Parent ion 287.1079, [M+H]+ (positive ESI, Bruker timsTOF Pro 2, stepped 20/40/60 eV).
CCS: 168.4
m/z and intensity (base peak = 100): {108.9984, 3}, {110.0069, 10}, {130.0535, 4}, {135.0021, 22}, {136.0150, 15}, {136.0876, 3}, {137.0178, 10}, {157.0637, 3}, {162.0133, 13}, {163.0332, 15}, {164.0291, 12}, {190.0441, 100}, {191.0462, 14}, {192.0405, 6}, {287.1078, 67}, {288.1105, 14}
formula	C13H14N6S
smiles	Cc1nc(C)n(C2CN(c3ncnc4sccc34)C2)n1
